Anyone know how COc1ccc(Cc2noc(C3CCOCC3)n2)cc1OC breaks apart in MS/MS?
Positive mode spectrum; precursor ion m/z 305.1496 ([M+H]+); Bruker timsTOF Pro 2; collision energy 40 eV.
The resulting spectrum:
abundant (30-100%) at m/z 162.080 193.098.
less abundant (5-30%) at m/z 67.055 85.065 147.056 151.076 153.009 160.064 161.070 163.054 166.086 177.067 178.074.
low abundance (0-5%) at m/z 107.050 135.056 149.072.
